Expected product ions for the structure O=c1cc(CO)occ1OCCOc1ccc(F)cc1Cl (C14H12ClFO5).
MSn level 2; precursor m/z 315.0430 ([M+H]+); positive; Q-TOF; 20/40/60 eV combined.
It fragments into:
mz, INTENSITY [%]
169.0502, 100
143.0344, 36
315.0438, 23
109.0455, 11
97.0290, 8
173.0169, 5
138.0482, 4
116.9908, 3
